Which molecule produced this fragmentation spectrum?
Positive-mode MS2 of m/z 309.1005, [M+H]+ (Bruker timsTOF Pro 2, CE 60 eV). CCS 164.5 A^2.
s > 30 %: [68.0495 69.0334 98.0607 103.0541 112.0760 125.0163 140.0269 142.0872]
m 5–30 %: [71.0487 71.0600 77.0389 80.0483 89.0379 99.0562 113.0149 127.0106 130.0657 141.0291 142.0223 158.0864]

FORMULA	C15H17ClN2O3
SMILES	O=C1NCCN(C(=O)C2CCOC2)C1c1ccccc1Cl
